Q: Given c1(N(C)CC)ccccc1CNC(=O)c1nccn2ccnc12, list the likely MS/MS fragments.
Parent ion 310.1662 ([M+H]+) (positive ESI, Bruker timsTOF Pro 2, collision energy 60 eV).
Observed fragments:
118.065: 100 <C8H8N+> | 91.054: 51 <C7H7+> | 120.081: 42 <C8H10N+> | 148.112: 25 <C10H14N+> | 133.089: 13 <C9H11N+> | 132.081: 10 <C9H10N+> | 93.070: 10 <C7H9+> | 77.039: 7 <C6H5+> | 65.039: 4 | 105.070: 3 <C8H9+> | 106.066: 3 <C7H8N+> | 79.055: 2 <C6H7+>
CCS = 172.7
